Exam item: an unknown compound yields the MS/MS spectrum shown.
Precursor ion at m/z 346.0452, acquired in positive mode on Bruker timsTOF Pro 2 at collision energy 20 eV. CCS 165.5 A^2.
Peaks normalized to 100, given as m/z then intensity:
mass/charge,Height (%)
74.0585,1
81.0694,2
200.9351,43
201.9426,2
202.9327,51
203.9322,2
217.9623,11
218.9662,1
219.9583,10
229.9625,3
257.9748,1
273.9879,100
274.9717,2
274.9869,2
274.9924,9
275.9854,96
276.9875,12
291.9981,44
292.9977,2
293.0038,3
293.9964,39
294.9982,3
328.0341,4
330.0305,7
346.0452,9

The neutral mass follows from [M+H]+ as 346.0452 - 1.0073 = 345.0379 Da.
The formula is C14H17BrFNO3 (+1.0 ppm, RDBE 6).
Breaking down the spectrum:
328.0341 C14H16BrFNO2+, loss of water (H2O)
291.9981 C10H12BrFNO3+, loss of C4H6
273.9879 C10H10BrFNO2+, loss of C4H8O
229.9625 C8H6BrFNO+, loss of C6H12O2
217.9623 C7H6BrFNO+, loss of C7H12O2
200.9351 C7H3BrFO+, loss of C7H15NO2
Fragment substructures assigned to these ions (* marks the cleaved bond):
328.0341 *C(CNC(=O)c1c(F)cccc1Br)COCC1CC1
291.9981 *OCC(O)CNC(=O)c1c(F)cccc1Br
273.9879 *CC(O)CNC(=O)c1c(F)cccc1Br
229.9625 *CNC(=O)c1c(F)cccc1Br
All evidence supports C14H17BrFNO3 with the connectivity O=C(NCC(O)COCC1CC1)c1c(F)cccc1Br.
